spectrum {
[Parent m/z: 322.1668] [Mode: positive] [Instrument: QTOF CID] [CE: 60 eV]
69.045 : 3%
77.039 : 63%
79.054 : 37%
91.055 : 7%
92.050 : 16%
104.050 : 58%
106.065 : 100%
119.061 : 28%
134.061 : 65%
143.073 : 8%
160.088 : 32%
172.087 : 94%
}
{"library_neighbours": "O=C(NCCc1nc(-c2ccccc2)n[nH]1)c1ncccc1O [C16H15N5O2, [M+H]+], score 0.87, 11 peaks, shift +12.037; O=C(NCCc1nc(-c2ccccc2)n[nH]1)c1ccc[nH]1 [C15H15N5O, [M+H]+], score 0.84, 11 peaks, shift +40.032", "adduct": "[M+H]+", "candidate_formulas": "C18H19N5O (+1.8 ppm), C14H27NO5S (-4.6 ppm), C13H19F4N5 (+5.8 ppm), C16H29Cl2NO (-9.6 ppm); 27 CHNOPSFCl formulas within 10 ppm", "formula": "C18H19N5O", "precursor_ion": "C18H20N5O+", "groups": "amide, benzene ring, pyridine", "smiles": "Cc1ccc(CC(=O)NCCc2nc(-c3ccccc3)n[nH]2)cn1"}
